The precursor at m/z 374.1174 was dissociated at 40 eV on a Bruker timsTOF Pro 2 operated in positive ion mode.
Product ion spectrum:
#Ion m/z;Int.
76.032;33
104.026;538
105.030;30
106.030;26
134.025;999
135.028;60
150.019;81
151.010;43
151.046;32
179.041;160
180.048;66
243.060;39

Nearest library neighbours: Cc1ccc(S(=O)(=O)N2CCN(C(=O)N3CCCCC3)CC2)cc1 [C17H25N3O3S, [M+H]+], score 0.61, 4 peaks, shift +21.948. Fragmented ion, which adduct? [M+H]+. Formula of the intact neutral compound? C18H19N3O4S. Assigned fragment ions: 179.041 C9H9NOS+, 150.019 C7H4NO3+, 134.025 C7H4NO2+. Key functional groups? amide, nitro, benzene ring, thiophene. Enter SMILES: CCNC(=O)c1c(NC(=O)c2ccccc2[N+](=O)[O-])sc2c1CCCC2.
